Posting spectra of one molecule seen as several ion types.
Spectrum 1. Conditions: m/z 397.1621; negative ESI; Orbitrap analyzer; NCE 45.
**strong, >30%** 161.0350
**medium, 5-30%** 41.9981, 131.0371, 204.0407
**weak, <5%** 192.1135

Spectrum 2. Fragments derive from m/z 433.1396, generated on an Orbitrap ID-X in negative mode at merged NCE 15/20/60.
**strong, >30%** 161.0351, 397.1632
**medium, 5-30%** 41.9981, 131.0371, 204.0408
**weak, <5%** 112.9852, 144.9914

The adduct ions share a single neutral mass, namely 398.1694 from 397.1621 as [M-H]-; 398.1702 from 433.1396 as [M+Cl]-.
State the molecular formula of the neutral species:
C19H22N6O4
For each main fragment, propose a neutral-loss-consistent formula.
from the [M+Cl]- precursor, 397.1632 C19H21N6O4-; 204.0408 C9H6N3O3-; 41.9981 CNO-
Write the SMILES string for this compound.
Cc1[nH]ncc1CCCNC(=O)CCNC(=O)c1cc2cccc([N+](=O)[O-])c2[nH]1
